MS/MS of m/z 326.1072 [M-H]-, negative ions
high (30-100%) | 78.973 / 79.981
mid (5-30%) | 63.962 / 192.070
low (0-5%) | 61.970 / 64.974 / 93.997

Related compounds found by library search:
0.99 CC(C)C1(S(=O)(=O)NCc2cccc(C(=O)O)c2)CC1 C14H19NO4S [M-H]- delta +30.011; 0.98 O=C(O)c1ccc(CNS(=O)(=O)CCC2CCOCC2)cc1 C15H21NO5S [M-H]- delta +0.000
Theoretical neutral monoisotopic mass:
327.1140
MolecularFormula:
C15H21NO5S
Fragmentation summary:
192.070 C7H14NO3S-, 79.981 H2NO2S-, 78.973 HNO2S-, 63.962 O2S-, 61.970 NOS-
Anyone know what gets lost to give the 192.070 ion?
C8H6O2
Resolved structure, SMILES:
c1(C(=O)O)cccc(CNS(=O)(=O)CCC2CCOCC2)c1
Instrument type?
Bruker timsTOF Pro 2
Which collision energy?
60 eV
CCS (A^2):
171.8
